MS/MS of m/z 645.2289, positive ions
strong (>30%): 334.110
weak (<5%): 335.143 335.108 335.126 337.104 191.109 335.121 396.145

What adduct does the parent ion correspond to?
[2M+Na]+
Monoisotopic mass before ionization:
311.1205
MolecularFormula:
C16H17N5S
Assign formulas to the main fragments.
334.110 C16H17N5NaS+
Instrument:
Bruker timsTOF Pro 2
Collision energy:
20/40/60 eV combined
CCS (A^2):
257.9
